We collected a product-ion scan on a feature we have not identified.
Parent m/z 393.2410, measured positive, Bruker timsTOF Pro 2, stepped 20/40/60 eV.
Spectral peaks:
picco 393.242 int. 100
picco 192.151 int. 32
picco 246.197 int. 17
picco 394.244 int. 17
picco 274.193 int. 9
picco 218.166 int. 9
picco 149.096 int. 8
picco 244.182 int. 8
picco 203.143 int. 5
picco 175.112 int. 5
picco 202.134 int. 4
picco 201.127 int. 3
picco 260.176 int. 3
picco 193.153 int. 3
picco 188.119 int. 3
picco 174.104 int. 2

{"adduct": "[M+H]+", "formula": "C22H28N6O", "smiles": "CC(C)Cc1c(C)nc(N2CCC(c3nc(-c4ccccn4)no3)CC2)nc1C"}
